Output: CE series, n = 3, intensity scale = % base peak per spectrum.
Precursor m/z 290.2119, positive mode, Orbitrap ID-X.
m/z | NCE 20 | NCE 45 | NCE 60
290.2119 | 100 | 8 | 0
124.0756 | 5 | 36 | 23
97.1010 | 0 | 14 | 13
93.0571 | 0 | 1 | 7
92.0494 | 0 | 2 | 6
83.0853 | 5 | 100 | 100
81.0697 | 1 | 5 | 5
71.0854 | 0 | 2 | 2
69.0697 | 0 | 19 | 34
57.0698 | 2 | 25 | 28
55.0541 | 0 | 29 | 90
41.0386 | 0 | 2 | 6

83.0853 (C6H11+) becomes the base peak at high energy, while 290.2119 (C18H28NO2+) holds that role at low energy.
{"adduct": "[M+H]+", "formula": "C18H27NO2", "smiles": "COc1ccc(NC(=O)C2CC(C)CCC2C(C)C)cc1"}
